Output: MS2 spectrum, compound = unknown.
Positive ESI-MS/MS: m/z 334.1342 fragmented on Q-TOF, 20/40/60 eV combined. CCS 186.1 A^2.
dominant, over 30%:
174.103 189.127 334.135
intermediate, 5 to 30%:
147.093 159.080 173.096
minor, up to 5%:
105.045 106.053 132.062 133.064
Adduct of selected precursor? [M+H]+
Calculate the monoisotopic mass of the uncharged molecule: 333.1259
What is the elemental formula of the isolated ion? C15H20N5O2S+
What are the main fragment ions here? 174.103 C10H12N3+
Ion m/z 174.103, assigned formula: C10H12N3+
What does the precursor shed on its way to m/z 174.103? C5H8N2O2S
Neutral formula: C15H19N5O2S
RDB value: 9
Contained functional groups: aniline nitrogen, sulfonamide, benzene ring, imidazole, pyrazole
Predicted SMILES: c1cc(NS(=O)(=O)c2cnn(C)c2)cc2nc(C(C)(C)C)[nH]c12
Proper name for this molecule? N-(2-tert-butyl-1H-1,3-benzodiazol-5-yl)-1-methyl-1H-pyrazole-4-sulfonamide
